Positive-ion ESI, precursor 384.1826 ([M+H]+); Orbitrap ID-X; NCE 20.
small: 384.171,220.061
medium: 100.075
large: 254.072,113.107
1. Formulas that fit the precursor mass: C20H22FN5O2 (-1.1 ppm), C15H22F5N5O (+2.3 ppm), C15H25N7O3S (+3.6 ppm), C13H27F2N7S2 (+4.1 ppm); 32 CHNOPSFCl formulas within 5 ppm
2. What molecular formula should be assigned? C20H22FN5O2
3. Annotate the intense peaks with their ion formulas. 254.072 C14H9FN3O+; 113.107 C6H13N2+; 100.075 C5H10NO+
4. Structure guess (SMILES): CNC(=O)CCCN(C)C(=O)c1cnn(-c2ccccc2F)c1-n1cccc1
